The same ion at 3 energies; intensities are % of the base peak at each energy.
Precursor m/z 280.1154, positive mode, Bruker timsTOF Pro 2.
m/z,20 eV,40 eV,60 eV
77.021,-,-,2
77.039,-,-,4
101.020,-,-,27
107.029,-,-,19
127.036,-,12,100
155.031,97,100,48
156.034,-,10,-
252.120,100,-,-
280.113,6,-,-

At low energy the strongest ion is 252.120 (C14H16F2NO+), but at high energy 127.036 (C7H5F2+) outgrows it.
Which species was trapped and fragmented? [M+H-NH3]+. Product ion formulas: 252.120 C14H16F2NO+; 155.031 C8H5F2O+; 127.036 C7H5F2+; 107.029 C7H4F+. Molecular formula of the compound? C15H18F2N2O2. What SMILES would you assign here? Cc1cc(C(=O)N(C)C2(C(N)=O)CCCC2)c(F)cc1F.
